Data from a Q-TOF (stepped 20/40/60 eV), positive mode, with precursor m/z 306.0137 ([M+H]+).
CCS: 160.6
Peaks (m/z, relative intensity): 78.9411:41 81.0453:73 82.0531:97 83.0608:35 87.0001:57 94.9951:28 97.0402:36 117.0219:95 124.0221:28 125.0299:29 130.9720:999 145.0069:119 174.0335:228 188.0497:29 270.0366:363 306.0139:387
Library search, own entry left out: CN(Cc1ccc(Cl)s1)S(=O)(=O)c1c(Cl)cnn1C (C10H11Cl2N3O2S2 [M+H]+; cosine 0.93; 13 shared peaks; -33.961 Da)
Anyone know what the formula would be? C10H12ClN3O2S2
Top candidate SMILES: O=S(=O)(c1ccnn1C)N(C)Cc1ccc(Cl)s1
